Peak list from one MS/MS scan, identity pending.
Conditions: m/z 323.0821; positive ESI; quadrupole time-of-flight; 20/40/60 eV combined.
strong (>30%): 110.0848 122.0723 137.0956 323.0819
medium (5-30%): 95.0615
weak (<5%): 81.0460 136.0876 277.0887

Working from [M+H]+: M = 323.0821 - 1.0073 = 322.0748 Da.
Against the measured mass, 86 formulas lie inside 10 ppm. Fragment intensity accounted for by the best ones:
C10H15FN4O5S +0.3 ppm, 100%
C8H9F3N8O3 -0.5 ppm, 100%
C10H12F6N2O3 -1.2 ppm, 100%
C13H14N4O4S +3.9 ppm, 100%
C13H14N4O4S or C8H9F3N8O3? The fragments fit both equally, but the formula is C13H14N4O4S (+3.9 ppm, RDBE 9).
Consistent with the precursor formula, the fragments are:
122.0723 C6H8N3+, loss of C7H7NO4S
95.0615 C5H7N2+, loss of C8H8N2O4S
Q: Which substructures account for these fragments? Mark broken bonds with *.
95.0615 *Nc1ccc(*)nc1
Note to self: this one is CN(C)c1ccc(NS(=O)(=O)c2ccc([N+](=O)[O-])cc2)cn1, C13H14N4O4S.
